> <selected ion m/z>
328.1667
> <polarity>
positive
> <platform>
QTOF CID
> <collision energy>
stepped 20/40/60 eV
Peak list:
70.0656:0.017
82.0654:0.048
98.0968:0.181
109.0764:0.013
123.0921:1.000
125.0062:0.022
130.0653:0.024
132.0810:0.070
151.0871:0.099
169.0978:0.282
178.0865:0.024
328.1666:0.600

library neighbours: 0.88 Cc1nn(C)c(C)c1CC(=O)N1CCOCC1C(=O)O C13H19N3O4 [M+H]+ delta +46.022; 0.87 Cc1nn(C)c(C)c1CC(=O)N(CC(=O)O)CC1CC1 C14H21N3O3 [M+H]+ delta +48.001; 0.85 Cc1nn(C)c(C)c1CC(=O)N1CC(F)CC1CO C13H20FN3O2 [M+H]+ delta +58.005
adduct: [M+H]+
neutral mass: 327.1583
candidate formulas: C18H21N3O3 (+3.5 ppm), C9H26N7O2PS (-3.7 ppm), C13H22ClN7O (+6.1 ppm), C18H24ClF2N (+8.8 ppm); 35 CHNOPSFCl formulas within 10 ppm
formula: C18H21N3O3
fragments: 151.0871 C8H11N2O+; 132.0810 C9H10N+; 123.0921 C7H11N2+
smiles: c1(C)c(CC(=O)N2Cc3ccccc3CC2C(=O)O)c(C)nn1C
